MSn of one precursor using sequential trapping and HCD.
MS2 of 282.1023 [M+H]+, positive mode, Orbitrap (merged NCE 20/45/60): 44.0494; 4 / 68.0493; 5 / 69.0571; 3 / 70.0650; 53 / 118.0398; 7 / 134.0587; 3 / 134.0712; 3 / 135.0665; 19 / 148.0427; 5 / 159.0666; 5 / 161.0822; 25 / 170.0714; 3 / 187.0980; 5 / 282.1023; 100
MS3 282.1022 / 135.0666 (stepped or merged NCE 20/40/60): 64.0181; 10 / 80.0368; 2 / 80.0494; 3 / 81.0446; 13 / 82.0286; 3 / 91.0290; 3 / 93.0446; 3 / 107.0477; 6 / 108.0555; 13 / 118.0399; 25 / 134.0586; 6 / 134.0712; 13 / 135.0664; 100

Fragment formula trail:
C11H16N5O2S+, minus C5H9NO2S gives C6H7N4+
formula	C11H15N5O2S
smiles	c1(NC2CC(NS(C)(=O)=O)C2)ncnc2[nH]ccc12
